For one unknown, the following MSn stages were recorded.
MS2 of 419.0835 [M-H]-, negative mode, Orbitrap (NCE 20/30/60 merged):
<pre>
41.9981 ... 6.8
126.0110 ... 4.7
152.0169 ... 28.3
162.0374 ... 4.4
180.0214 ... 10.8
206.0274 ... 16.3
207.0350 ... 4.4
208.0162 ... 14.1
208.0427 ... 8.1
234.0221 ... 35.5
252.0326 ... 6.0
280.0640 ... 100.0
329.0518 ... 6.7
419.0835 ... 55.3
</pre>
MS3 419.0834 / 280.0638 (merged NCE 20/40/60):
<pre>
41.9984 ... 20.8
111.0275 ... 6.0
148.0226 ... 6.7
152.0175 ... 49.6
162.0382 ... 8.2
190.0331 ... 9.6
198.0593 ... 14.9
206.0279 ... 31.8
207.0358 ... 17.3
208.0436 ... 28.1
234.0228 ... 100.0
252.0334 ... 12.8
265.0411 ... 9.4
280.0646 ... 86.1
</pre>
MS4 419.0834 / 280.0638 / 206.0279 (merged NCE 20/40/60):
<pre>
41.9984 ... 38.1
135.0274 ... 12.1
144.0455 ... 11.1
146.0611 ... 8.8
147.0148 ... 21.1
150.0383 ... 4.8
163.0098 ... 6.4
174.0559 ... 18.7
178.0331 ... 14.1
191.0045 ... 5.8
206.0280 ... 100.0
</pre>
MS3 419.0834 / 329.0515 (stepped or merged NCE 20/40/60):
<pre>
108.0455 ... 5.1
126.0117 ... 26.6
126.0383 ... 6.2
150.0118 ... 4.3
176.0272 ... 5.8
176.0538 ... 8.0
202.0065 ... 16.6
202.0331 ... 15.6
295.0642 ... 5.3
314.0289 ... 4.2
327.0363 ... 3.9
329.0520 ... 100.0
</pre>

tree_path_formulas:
C20H20ClN2O4S-, minus C7H6ClN gives C13H14NO4S-, minus C3H6O2 gives C10H8NO2S-
C20H20ClN2O4S-, minus C3H6O3 gives C17H14ClN2OS-
1. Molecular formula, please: C20H21ClN2O4S
2. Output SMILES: CCOC(=O)c1c(NC(=O)C2CC(=O)N(c3ccc(Cl)cc3)C2)sc(C)c1C
